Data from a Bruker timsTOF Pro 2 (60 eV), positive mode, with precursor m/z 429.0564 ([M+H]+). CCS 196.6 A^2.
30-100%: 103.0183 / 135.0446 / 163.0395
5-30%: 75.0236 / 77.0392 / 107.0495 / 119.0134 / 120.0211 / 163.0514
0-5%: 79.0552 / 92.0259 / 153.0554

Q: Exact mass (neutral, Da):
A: 428.0484
Q: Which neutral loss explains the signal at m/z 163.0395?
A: C10H11BrN4
Q: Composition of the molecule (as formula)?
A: C19H17BrN4O3
Q: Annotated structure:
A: COC(=O)c1ccc(C(=O)N(CCn2ccnc2)c2ccc(Br)cn2)cc1
